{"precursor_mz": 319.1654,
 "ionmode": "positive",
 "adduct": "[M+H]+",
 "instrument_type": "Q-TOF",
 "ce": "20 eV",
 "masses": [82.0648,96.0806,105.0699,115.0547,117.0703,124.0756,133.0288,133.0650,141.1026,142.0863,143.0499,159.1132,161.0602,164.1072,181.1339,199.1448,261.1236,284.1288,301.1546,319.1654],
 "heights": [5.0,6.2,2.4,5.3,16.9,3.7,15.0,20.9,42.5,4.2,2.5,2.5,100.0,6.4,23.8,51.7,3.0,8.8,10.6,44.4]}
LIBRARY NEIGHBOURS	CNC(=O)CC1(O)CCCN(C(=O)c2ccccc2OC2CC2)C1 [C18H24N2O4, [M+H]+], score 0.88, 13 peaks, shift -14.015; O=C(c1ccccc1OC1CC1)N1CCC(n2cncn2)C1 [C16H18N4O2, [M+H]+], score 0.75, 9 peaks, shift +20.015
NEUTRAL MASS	318.1580
CANDIDATE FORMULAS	C8H24FN6O4P (+0.2 ppm), C17H22N2O4 (+0.5 ppm), C18H23FN2S (+4.8 ppm), C17H25ClF2O (+6.0 ppm), C11H24F2N2O6 (-6.7 ppm); 34 CHNOPSFCl formulas within 10 ppm
FORMULA	C17H22N2O4
FRAGMENTS	161.0602 C10H9O2+; 141.1026 C7H13N2O+; 133.0650 C9H9O+
SMILES	NC(=O)CC1(O)CCCN(C(=O)c2ccccc2OC2CC2)C1
